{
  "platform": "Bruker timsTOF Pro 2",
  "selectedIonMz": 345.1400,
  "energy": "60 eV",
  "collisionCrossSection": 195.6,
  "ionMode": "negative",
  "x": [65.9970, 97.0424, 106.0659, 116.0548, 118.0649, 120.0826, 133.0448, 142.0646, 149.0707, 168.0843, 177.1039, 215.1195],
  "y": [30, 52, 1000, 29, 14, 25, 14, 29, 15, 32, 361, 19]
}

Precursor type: [M-H]-
Anyone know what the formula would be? C17H22N4O2S
Structure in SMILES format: C(Nc1ccc(C(=O)NCC)cc1C)c1csc(CC(=O)NC)n1
